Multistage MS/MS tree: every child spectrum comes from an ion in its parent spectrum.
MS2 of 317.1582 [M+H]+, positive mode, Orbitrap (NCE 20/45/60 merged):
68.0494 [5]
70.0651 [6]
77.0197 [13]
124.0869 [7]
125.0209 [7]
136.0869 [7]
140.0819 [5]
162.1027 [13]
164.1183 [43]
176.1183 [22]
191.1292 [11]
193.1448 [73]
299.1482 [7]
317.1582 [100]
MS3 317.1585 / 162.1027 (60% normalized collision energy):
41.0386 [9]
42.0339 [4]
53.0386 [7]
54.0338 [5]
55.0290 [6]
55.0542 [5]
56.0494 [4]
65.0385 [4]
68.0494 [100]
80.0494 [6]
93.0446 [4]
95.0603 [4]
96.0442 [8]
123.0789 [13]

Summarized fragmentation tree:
C14H20F3N4O+, minus C5H8F3NO gives C9H12N3+
What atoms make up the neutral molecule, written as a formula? C14H19F3N4O. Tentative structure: O=C(CCC(F)(F)F)N1CCCC(c2n[nH]c(C3CC3)n2)C1.
